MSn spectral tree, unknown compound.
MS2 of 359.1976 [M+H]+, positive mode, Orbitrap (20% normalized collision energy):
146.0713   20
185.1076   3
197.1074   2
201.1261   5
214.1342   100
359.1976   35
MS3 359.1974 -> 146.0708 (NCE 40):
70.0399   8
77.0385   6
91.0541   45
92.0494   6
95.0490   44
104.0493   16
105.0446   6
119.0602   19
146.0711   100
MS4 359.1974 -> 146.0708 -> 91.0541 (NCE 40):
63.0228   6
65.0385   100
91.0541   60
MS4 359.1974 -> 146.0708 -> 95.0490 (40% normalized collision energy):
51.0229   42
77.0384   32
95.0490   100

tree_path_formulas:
C21H23N6+ -(C13H15N3)-> C8H8N3+ -(CHN3)-> C7H7+
{"formula": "C21H22N6", "smiles": "CCc1c(NCc2ncnn2-c2ccccc2)cnn1-c1ccccc1C"}
